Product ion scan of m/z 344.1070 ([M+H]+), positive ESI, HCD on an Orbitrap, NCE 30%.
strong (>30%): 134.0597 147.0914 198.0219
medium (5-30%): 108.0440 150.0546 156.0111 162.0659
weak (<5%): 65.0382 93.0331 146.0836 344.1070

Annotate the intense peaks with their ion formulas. 198.0219 C8H8NO3S+; 147.0914 C9H11N2+; 134.0597 C8H8NO+. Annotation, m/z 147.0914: C9H11N2+. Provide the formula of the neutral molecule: C17H17N3O3S. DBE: 11. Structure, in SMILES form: c1(C)cc2c(cc1C)ncn2S(=O)(=O)c1ccc(NC(C)=O)cc1.
